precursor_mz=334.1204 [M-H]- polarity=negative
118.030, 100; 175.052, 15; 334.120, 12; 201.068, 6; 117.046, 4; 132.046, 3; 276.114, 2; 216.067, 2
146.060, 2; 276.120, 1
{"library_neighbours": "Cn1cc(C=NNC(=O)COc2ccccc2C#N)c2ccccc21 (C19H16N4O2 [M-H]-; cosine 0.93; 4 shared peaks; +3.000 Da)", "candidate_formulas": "C19H17N3O3 (+2.0 ppm), C8H20ClF2N7O3 (-2.2 ppm), C9H15F2N9O3 (+3.2 ppm), C13H25ClF3NOS (-6.2 ppm), C16H21N3O3S (-8.0 ppm); 59 CHNOPSFCl formulas within 10 ppm", "formula": "C19H17N3O3", "fragments": "201.068 C11H9N2O2-; 175.052 C9H7N2O2-; 118.030 C7H4NO-", "smiles": "N#Cc1ccccc1OCC(=O)NCC1CC(=O)Nc2ccccc21", "instrument": "Bruker timsTOF Pro 2", "collision_energy": "20 eV", "ccs": "178.1"}
